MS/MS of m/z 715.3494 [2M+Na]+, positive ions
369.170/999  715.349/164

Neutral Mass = 346.1794
Formula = C21H22N4O
Instrument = Bruker timsTOF Pro 2
Collision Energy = 20 eV
Ccs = 291.9
